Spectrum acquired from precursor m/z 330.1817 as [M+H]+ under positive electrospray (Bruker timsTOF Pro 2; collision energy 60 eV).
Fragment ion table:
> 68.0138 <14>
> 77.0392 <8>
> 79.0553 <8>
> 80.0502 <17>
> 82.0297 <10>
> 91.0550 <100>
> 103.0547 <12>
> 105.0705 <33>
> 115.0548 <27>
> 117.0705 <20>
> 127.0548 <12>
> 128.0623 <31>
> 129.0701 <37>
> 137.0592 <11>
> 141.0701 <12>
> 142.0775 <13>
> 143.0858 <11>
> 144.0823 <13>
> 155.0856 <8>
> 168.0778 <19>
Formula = C18H23N3O3
Smiles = COCc1nc(O)cc(N2CCC(CO)(c3ccccc3)CC2)n1
Name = 6-[4-(hydroxymethyl)-4-phenylpiperidin-1-yl]-2-(methoxymethyl)pyrimidin-4-ol
